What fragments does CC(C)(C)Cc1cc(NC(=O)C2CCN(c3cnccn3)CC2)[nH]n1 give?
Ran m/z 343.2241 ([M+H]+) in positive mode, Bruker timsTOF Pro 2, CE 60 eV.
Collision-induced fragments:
strong (>30%): 108.056 [C5H6N3+] 134.072 [C7H8N3+]
medium (5-30%): 79.029 [C4H3N2+] 81.045 [C4H5N2+] 93.058 [C6H7N+] 107.061 [C6H7N2+] 120.056 [C6H6N3+] 146.073 [C8H8N3+] 154.134 [C8H16N3+] 160.087 [C9H10N3+] 162.103 [C9H12N3+] 172.087 [C10H10N3+]
